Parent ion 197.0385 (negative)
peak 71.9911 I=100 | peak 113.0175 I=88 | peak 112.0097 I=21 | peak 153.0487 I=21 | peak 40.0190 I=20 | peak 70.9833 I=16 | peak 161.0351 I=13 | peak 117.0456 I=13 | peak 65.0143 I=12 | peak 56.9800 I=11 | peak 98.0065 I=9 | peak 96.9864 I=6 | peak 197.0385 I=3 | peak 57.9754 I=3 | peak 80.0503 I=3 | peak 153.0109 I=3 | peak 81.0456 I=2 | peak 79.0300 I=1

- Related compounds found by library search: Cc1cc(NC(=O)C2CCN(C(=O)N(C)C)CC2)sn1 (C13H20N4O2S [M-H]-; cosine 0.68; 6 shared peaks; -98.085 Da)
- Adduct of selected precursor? [M-H]-
- Mass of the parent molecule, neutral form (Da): 198.0463
- Give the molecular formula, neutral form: C8H10N2O2S
- Present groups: carboxylic acid
- Annotated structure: n1sc(NC2CC2)c(C(=O)O)c1C
- Compound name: 5-(cyclopropylamino)-3-methyl-1,2-thiazole-4-carboxylic acid
- Instrument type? Orbitrap ID-X, MSn scans merged into one pseudo-MS2
- Energy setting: merged NCE 20/30/40/60
